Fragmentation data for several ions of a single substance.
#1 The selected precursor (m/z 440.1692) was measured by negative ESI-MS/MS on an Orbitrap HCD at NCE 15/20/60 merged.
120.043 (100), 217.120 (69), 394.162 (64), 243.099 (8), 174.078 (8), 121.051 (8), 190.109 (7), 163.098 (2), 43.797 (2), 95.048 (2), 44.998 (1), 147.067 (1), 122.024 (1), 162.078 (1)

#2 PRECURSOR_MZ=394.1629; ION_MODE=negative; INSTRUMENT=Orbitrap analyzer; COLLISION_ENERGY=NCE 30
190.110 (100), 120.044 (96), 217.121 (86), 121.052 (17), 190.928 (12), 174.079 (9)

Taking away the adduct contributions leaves 395.1710 from 440.1692 as [M+HCOO]-, 395.1702 from 394.1629 as [M-H]-.
- Molecular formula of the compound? C19H21N7O3
- Can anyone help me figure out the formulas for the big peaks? from the [M-H]- precursor, 217.121 C10H13N6-, 190.110 C9H12N5-, 174.079 C8H8N5-, 121.052 C5H5N4-, 120.044 C5H4N4-
- Compound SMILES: Cc1nnc2cc(N3CCN(C(=O)Nc4ccc5c(c4)OCCO5)CC3)cnn12
- Structure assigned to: N-(2,3-DIHYDRO-1,4-BENZODIOXIN-6-YL)-4-{3-METHYL-[1,2,4]TRIAZOLO[4,3-B]PYRIDAZIN-7-YL}PIPERAZINE-1-CARBOXAMIDE
